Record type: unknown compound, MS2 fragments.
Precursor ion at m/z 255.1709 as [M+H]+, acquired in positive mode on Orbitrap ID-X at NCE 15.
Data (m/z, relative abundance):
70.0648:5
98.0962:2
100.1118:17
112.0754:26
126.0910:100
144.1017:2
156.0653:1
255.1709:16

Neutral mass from [M+H]+: 255.1709 - 1.0073 = 254.1636 Da.
With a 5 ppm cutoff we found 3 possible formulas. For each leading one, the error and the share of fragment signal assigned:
C10H23FN2O4 -2.2 ppm, 11%
C13H22N2O3 +2.3 ppm, 100%
C11H24F2N2S +3.1 ppm, 16%
Assigning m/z 126.0910 as C7H12NO+ works for C13H22N2O3; the same peak has no subformula in C11H24F2N2S.
Best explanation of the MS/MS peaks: C13H22N2O3 (+2.3 ppm, RDBE 4).
Subformula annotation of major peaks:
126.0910 C7H12NO+, loss of C6H11NO2
112.0754 C6H10NO+, loss of C7H13NO2
100.1118 C6H14N+, loss of C7H9NO3
70.0648 C4H8N+, loss of C9H15NO3
Assign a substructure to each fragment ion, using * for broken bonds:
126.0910 *C(=O)N1CCCCC1C
100.1118 *N1CCCCC1C
70.0648 *CN(*)C1CC1
Result: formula C13H22N2O3, SMILES CC1CCCCN1C(=O)N(CCC(=O)O)C1CC1
